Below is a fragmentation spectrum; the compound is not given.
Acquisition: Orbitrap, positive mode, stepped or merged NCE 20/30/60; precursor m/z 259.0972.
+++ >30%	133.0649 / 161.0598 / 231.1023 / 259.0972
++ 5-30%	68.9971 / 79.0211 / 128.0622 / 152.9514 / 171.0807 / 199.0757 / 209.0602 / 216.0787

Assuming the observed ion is [M+H]+, M is 259.0972 - 1.0073 = 258.0899 Da.
Tolerance 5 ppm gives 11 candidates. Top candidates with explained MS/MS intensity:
C8H14N6O2S +0.1 ppm, 36%
C8H20ClN2O3P -0.3 ppm, 64%
C7H16ClFN4O3 +1.7 ppm, 47%
C6H16FN4O4P +2.3 ppm, 75%
C15H14O4 +2.8 ppm, 82%
Scoring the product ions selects C15H14O4 (mass error +2.8 ppm, RDBE 9).
Product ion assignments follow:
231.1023 C14H15O3+, loss of carbon monoxide (CO)
216.0787 C13H12O3+, loss of C2H3O
209.0602 C14H9O2+, loss of CH6O2
199.0757 C13H11O2+, loss of C2H4O2
171.0807 C12H11O+, loss of C3H4O3
133.0649 C9H9O+, loss of C6H6O3
Fragments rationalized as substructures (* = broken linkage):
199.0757 *c1ccc(C=Cc2cc(*)cc(=O)o2)cc1
133.0649 *C=Cc1ccc(OC)cc1
NP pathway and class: Shikimates and Phenylpropanoids; Styrylpyrones
Literature-reported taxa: Piper methysticum, Piper majusculum
Annotated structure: Yangonin (C15H14O4), COc1ccc(C=Cc2cc(OC)cc(=O)o2)cc1
